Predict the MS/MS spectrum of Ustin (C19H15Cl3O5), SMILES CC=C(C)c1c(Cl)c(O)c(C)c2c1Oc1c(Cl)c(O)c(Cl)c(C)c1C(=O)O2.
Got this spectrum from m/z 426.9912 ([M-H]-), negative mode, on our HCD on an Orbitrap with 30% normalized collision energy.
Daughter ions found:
+++ [> 30 %]	347.0223, 375.9890, 391.0125
++ [5–30 %]	347.9940, 355.0356, 363.0174, 426.9894
+ [≤ 5 %]	190.9666, 216.9454, 311.0463, 327.0410, 331.9994
